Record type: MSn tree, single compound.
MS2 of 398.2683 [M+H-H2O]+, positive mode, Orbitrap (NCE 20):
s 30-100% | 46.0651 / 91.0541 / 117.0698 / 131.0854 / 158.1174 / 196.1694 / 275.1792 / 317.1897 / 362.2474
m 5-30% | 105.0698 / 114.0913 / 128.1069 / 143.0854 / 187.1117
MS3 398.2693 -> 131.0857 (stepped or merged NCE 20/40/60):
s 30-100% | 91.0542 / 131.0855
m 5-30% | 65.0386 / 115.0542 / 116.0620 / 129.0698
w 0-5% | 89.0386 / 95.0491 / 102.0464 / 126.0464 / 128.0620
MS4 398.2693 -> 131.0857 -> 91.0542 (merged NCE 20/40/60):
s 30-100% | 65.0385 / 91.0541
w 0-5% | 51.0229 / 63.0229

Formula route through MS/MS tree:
C25H36NO3+ -(C15H25NO3)-> C10H11+ -(C3H4)-> C7H7+
Proposed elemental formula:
C25H37NO4
Which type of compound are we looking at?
Eicosanoids
Putative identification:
Bimatoprost
SMILES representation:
C(C)NC(=O)CCCC=CCC1C(O)CC(O)C1C=CC(O)CCc1ccccc1
